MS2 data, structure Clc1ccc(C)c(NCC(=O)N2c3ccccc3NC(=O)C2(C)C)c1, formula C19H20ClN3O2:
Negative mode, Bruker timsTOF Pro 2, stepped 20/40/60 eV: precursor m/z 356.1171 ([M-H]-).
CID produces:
strong (>30%): 117.047 [C7H5N2-] 157.077 [C10H9N2-] 175.088 [C10H11N2O-] 356.117 [C19H19ClN3O2-]
medium (5-30%): 131.062 [C8H7N2-] 133.040 [C7H5N2O-] 159.056 [C9H7N2O-] 270.080 [C15H13ClN3-]
weak (<5%): 147.093 [C9H11N2-] 180.022 [C9H7ClNO-]
